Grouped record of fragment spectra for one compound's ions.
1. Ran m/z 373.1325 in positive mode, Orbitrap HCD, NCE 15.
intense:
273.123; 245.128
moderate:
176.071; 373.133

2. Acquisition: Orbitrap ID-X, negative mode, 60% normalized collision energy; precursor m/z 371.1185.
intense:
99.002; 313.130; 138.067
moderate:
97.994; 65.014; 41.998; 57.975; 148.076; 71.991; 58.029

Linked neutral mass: 372.1252 from 373.1325 as [M+H]+; 372.1258 from 371.1185 as [M-H]-
Neutral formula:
C18H20N4O3S
Interpreted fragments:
from the [M-H]- precursor, 148.076 C9H10NO-, 99.002 C3H3N2S-, 97.994 C3H2N2S-, 58.029 C2H4NO-, 41.998 CNO-
Output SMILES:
CC(=O)NCc1ccc(C(=O)N2CCCC2C(=O)Nc2nccs2)cc1
